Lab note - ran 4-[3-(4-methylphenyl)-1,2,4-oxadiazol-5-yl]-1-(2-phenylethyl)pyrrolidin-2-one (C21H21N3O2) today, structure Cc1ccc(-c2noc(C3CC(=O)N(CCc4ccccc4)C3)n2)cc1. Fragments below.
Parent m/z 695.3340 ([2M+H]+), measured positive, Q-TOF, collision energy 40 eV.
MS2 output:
348.1719 (100, C21H22N3O2+), 188.1077 (27, C12H14NO+), 216.1031 (17), 105.0711 (10, C8H9+), 134.0971 (9, C9H12N+), 133.0770 (2, C8H9N2+)
CCS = 257.8
